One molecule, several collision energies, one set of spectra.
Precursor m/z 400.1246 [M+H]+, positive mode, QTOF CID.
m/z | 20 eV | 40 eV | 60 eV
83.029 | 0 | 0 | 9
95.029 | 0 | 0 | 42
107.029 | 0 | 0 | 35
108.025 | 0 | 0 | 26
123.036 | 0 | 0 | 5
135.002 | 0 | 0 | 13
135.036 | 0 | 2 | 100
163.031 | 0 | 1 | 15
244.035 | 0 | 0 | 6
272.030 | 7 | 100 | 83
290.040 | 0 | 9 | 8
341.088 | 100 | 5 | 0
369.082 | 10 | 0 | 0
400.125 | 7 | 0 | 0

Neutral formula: C19H18FN5O2S
Compound: (2S)-1-[1-(3-fluorophenyl)-5-(thiophen-2-yl)-1H-1,2,4-triazole-3-carbonyl]-N-methylpyrrolidine-2-carboxamide
SMILES: CNC(=O)C1CCCN1C(=O)c1nc(-c2cccs2)n(-c2cccc(F)c2)n1
